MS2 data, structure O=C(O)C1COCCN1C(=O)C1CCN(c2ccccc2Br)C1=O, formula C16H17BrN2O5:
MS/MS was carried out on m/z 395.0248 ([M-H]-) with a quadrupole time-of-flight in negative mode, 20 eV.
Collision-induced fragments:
130.0508 → 100 C5H8NO3-
395.0266 → 38 C16H16BrN2O5-
351.0344 → 36 C15H16BrN2O3-
237.9863 → 17 C10H9BrNO-
78.9184 → 10 Br-
166.0492 → 8
182.0841 → 6 C9H12NO3-
237.9748 → 5
182.0767 → 5
Collision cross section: 196.1
